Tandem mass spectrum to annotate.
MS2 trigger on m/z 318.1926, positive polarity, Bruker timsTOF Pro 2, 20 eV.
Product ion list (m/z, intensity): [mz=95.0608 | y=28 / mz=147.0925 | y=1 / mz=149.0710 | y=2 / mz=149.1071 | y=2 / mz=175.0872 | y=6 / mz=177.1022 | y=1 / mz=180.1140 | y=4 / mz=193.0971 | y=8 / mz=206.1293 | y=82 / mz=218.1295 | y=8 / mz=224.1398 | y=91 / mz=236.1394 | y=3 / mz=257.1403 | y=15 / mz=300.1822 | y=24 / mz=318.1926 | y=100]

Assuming [M+H]+, what neutral mass results? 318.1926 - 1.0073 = 317.1853 Da.
Mass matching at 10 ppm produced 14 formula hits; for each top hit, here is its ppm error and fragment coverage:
C8H25ClFN9O -0.4 ppm, 79%
C16H23N5O2 +0.5 ppm, 83%
C14H28N3O3P -4.7 ppm, 47%
Looks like C16H23N5O2 is the answer: fragments fit, +0.5 ppm, RDBE 8.
Observed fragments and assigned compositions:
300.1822 C16H22N5O+, loss of water (H2O)
257.1403 C14H17N4O+, loss of C2H7NO
224.1398 C11H18N3O2+, loss of C5H6N2
206.1293 C11H16N3O+, loss of C5H8N2O
95.0608 C5H7N2+, loss of C11H17N3O2
Suggested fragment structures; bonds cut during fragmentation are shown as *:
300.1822 *C(C)Cc1c(C(*)C)nn(C)c1C(=O)N(C)Cc1c[nH]nc1C
224.1398 *N(C)C(=O)c1c2c(nn1C)C(C)OC(C)C2
95.0608 *Cc1c[nH]nc1C
The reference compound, c12nn(C)c(C(=O)N(C)Cc3c[nH]nc3C)c1CC(C)OC2C, has the formula C16H23N5O2.
